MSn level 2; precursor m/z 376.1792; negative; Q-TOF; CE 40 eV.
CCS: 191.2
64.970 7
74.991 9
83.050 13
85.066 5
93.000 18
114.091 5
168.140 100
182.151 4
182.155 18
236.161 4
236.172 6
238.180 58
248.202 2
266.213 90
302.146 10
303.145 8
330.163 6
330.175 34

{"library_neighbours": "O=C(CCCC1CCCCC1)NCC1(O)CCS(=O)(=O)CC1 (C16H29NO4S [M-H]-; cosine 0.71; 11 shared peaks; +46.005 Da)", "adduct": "[M-H]-", "neutral_mass": "377.1852", "formula": "C21H23N5O2", "precursor_ion": "C21H22N5O2-", "smiles": "O=C(NC(CN1CCOCC1)c1ccccc1)c1cc(-n2ccnc2)ccn1"}
